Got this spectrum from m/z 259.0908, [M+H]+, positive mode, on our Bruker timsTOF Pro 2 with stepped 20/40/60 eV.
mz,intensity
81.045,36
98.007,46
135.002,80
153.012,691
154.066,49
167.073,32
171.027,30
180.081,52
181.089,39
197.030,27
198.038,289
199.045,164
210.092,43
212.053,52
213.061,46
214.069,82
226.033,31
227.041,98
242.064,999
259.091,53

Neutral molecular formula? C14H14N2OS. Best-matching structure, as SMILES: Cc1ccc(Sc2ncccc2C(N)=O)cc1C.
